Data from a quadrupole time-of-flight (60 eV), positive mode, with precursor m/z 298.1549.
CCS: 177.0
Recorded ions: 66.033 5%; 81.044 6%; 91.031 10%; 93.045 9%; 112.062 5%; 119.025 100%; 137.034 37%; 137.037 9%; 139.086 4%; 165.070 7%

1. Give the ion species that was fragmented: [M+H-H2O]+
2. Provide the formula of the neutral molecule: C17H21N3O3
3. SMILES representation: CCn1nc(C)c(C(=O)N2CCOc3cc(O)ccc3C2)c1C
